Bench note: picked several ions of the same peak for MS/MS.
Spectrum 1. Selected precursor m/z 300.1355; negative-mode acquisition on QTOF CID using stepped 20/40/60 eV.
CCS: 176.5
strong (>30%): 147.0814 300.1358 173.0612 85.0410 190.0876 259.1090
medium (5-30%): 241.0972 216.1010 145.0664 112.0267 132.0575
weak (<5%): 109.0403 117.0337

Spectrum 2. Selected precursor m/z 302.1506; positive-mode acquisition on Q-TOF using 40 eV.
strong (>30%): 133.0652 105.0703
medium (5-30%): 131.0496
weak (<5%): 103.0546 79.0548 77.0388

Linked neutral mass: 301.1428 from 300.1355 as [M-H]-; 301.1433 from 302.1506 as [M+H]+
1. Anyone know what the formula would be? C16H19N3O3
2. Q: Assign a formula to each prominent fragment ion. from the [M+H]+ precursor, 133.0652 C9H9O+; 131.0496 C9H7O+; 105.0703 C8H9+
3. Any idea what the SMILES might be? Cc1noc(C(C)NC(=O)CC2CCOc3ccccc32)n1
